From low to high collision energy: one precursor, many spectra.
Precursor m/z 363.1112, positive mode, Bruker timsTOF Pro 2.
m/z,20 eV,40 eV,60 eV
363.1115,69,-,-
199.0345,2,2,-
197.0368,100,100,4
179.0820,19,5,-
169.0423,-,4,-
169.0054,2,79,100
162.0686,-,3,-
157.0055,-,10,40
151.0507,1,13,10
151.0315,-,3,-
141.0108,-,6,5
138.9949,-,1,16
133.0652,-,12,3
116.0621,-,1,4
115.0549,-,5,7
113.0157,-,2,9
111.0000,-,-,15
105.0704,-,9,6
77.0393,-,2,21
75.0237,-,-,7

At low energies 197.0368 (C10H10ClO2+) dominates the spectrum; 169.0054 (C8H6ClO2+) does so at high energies.
ADDUCT	[M+H]+
FRAGMENTS	197.0368 C10H10ClO2+, 179.0820 C9H11N2O2+, 169.0054 C8H6ClO2+, 157.0055 C7H6ClO2+, 151.0507 C7H7N2O2+, 138.9949 C7H4ClO+, 133.0652 C9H9O+, 111.0000 C6H4Cl+
FORMULA	C18H19ClN2O4
NAME	ethyl 6-{[(9-chloro-3,4-dihydro-2H-1,5-benzodioxepin-7-yl)methyl]amino}pyridine-3-carboxylate
SMILES	CCOC(=O)c1ccc(NCc2cc(Cl)c3c(c2)OCCCO3)nc1
